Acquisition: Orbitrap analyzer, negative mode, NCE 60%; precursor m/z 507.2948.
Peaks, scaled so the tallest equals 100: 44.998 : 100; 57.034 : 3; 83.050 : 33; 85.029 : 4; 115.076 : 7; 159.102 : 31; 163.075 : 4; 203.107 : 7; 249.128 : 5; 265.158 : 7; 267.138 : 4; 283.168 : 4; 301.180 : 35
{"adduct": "[M+HCOO]-", "neutral_mass": "462.2981", "precursor_ion": "C28H43O8-", "fragments": "301.180 C19H25O3-; 267.138 C18H19O2-; 265.158 C19H21O-; 249.128 C18H17O-; 203.107 C13H15O2-; 159.102 C8H15O3-; 115.076 C6H11O2-; 83.050 C5H7O-", "formula": "C27H42O6", "rdbe": "7", "class": "Steroids and steroid derivatives", "np_class": "Terpenoids / Steroids", "groups": "ketone, alcohol, steroid-type tetracycle", "smiles": "CC(C)(O)CCC(O)C(C)(O)C1CC=C2C3=C(CCC21C)C1(C)CC(O)C(O)CC1C(=O)C3", "name": "Podecdysone B"}
